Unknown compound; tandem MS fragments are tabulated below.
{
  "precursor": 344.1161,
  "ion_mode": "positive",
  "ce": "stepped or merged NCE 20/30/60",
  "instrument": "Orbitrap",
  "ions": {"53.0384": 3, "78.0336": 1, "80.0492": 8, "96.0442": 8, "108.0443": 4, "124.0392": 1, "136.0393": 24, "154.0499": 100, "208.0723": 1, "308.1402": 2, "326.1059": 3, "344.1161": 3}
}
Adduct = [M+H]+
Formula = C18H18ClN3O2
Smiles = Cn1cccc(C(=O)N2CCN(C3CC3)c3ccc(Cl)cc32)c1=O
